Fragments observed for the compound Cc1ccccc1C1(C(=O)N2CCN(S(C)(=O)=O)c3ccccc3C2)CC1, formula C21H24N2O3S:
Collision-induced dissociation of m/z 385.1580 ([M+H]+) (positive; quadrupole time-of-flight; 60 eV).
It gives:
91.055   100 "C7H7+" / 131.086   78 "C10H11+" / 116.063   29 "C9H8+" / 129.070   21 "C10H9+"
115.055   14 "C9H7+" / 128.062   4 "C10H8+" / 103.055   3 "C8H7+"
